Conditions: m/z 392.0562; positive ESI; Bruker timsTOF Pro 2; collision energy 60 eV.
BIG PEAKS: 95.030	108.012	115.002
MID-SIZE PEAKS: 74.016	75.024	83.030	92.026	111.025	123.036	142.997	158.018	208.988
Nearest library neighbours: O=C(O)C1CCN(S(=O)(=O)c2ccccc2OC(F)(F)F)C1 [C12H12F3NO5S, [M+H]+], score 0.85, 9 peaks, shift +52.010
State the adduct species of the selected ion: [M+H]+
From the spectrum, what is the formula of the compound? C11H16F3N3O5S2
Which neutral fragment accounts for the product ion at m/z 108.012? C9H11F3N2O3S
Inferred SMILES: CN(C)S(=O)(=O)NCCNS(=O)(=O)c1ccccc1OC(F)(F)F
